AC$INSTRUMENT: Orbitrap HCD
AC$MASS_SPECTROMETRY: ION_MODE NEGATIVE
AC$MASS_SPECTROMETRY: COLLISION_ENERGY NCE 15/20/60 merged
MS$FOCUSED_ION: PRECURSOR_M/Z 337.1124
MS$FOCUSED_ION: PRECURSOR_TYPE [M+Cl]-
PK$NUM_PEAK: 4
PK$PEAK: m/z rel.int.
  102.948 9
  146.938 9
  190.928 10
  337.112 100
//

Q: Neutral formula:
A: C17H19FN2O2
